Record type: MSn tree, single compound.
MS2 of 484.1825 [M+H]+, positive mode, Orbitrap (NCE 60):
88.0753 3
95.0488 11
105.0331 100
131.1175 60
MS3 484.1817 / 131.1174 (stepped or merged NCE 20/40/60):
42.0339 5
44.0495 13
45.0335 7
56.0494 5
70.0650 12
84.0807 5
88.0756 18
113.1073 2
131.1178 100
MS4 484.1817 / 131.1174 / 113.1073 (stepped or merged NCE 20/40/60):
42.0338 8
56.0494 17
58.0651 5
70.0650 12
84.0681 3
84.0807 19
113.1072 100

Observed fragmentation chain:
C26H31ClN3O2S+, minus C20H16ClNOS gives C6H15N2O+, minus H2O gives C6H13N2+
Anyone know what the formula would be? C26H30ClN3O2S
Structure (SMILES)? C1CN(CCO)CCN1C(c1ccc(Cl)cc1)c1cc(CC)sc1NC(=O)c1ccccc1
